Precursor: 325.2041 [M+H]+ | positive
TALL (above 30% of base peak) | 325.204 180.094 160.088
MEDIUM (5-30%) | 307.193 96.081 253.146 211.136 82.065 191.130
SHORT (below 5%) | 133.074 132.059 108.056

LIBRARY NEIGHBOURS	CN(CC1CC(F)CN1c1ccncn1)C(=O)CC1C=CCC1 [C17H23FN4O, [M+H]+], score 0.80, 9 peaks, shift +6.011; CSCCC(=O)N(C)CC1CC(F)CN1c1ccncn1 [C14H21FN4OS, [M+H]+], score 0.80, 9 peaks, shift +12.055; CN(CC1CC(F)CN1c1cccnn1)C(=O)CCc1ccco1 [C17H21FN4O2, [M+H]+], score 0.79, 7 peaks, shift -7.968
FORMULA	C16H25FN4O2
RDBE	6
SMILES	N1(c2ccncn2)CC(F)CC1CN(C)C(=O)CC(O)C(C)C
INSTRUMENT	Bruker timsTOF Pro 2
COLLISION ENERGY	20/40/60 eV combined
CCS	175.7
